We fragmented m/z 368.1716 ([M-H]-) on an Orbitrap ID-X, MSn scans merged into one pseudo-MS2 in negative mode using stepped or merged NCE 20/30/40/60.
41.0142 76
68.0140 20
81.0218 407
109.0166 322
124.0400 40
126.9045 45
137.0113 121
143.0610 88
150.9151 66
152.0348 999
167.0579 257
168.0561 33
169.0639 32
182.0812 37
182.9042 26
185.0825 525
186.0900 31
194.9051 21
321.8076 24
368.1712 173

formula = C19H23N5O3
fragments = 185.0825 C10H9N4-; 182.0812 C9H12NO3-; 143.0610 C9H7N2-
class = Benzodiazines
groups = methoxy; aniline nitrogen; benzene ring; pyrimidine
smiles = COc1cc(NCc2ccc3nc(N)nc(N)c3c2C)cc(OC)c1OC
name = trimetrexate
